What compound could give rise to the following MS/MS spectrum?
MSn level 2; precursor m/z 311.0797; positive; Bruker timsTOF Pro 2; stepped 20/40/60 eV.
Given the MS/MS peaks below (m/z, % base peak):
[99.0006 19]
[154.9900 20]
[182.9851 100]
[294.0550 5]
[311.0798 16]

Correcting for [M+H]+, the parent compound comes out at 311.0797 - 1.0073 = 310.0724 Da.
Mass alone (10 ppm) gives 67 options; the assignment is C14H15ClN2O4, error +1.3 ppm, RDBE 8.
Peak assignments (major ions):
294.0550 C14H13ClNO4+, loss of ammonia (H3N)
182.9851 C8H4ClO3+, loss of C6H12N2O
154.9900 C7H4ClO2+, loss of C7H12N2O2
99.0006 C5H4Cl+, loss of C9H12N2O4
Substructure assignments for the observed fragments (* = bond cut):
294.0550 *C(=O)C1CN(C(=O)c2cc(Cl)c3c(c2)OCO3)CC1C
182.9851 *C(=O)c1cc(Cl)c2c(c1)OCO2
154.9900 *c1cc(Cl)c2c(c1)OCO2
Assigned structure CC1CN(C(=O)c2cc(Cl)c3c(c2)OCO3)CC1C(N)=O; molecular formula C14H15ClN2O4.
